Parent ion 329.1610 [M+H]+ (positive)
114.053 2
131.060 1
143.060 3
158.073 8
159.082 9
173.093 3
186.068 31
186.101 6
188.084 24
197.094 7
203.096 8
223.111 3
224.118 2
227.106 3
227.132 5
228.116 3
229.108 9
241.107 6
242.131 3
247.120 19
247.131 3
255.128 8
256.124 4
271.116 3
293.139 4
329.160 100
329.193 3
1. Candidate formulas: C9H22ClFN8O2 (-0.3 ppm), C17H20N4O3 (+0.6 ppm), C17H20F4N2 (-7.7 ppm); 44 CHNOPSFCl formulas within 10 ppm
2. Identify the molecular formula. C17H20N4O3
3. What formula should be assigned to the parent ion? C17H21N4O3+
4. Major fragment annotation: 247.120 C12H15N4O2+, 241.107 C13H13N4O+, 229.108 C12H13N4O+
5. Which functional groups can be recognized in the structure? amide; benzene ring; morpholine; pyrimidine
6. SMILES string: CNc1ncnc2cc(C(=O)N3CCOC4CCOCC43)ccc12
7. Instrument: Bruker timsTOF Pro 2
8. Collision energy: 40 eV
9. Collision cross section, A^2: 203.9
